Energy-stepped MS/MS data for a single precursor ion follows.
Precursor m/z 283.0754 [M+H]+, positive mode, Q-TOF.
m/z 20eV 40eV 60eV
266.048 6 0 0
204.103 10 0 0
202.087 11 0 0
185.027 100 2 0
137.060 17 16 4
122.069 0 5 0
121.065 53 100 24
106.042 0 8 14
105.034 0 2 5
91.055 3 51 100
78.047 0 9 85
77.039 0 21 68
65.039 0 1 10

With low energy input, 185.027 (C8H9O3S+) is the prominent product ion; with high energy input, 91.055 (C7H7+) is.
Question: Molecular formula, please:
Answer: C12H14N2O4S
Question: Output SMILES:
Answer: COc1ccc(S(=O)(=O)NCc2cocn2)c(C)c1
